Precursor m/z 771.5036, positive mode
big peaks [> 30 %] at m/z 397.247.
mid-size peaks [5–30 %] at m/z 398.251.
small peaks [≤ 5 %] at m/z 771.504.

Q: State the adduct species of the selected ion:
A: [2M+Na]+
Q: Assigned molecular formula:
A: C22H34N2O3
Q: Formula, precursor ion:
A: C44H68N4NaO6+
Q: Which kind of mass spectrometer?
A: Bruker timsTOF Pro 2
Q: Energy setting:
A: 20 eV
Q: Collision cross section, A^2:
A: 282.2
